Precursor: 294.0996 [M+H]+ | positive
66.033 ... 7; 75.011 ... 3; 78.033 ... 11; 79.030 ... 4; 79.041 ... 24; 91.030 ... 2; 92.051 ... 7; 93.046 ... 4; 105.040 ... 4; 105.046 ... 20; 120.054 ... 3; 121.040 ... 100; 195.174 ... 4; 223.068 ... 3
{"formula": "C15H11N5O2", "fragments": "120.054 C6H6N3+; 105.046 C6H5N2+; 79.041 C5H5N+; 78.033 C5H4N+", "rdbe": "13", "groups": "pyridine", "smiles": "Cc1cc(-c2nc(-c3ccncc3)no2)c2c(C)noc2n1", "name": "4-(5-{3,6-dimethyl-[1,2]oxazolo[5,4-b]pyridin-4-yl}-1,2,4-oxadiazol-3-yl)pyridine", "instrument": "Bruker timsTOF Pro 2", "collision_energy": "60 eV", "ccs": "176.6"}
